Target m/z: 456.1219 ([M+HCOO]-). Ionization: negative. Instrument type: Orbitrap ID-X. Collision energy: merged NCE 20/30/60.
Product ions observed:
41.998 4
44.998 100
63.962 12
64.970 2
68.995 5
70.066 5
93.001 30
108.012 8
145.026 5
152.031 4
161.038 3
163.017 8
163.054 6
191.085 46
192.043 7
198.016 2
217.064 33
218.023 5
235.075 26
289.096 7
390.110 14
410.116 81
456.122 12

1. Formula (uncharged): C16H21F4N3O3S
2. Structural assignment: CCS(=O)(=O)N1CCC(NC(=O)NCc2ccc(F)cc2C(F)(F)F)CC1
